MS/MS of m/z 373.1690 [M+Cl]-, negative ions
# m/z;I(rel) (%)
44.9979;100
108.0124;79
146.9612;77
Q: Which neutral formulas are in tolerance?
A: C21H26N2O2 (+0.5 ppm), C16H29F3N2S (-2.2 ppm), C16H26F4N2O (+4.4 ppm), C11H27FN8OS (-4.9 ppm); 15 CHNOPSFCl formulas within 5 ppm
Q: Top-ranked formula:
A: C21H26N2O2
Q: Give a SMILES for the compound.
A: Cc1ccccc1CCC(=O)NC(c1cccnc1)C1CCOCC1
Q: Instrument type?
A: Orbitrap ID-X
Q: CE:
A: NCE 60%
